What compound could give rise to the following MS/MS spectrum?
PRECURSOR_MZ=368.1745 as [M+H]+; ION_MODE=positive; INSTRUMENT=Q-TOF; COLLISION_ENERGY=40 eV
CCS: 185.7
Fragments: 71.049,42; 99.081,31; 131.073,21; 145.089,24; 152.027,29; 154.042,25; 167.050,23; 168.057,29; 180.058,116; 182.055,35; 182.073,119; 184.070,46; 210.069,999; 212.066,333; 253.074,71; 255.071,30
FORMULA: C18H26ClN3O3
SMILES: CCOC1(C)CC1NC(=O)NCc1cc(Cl)ccc1N1CCOCC1
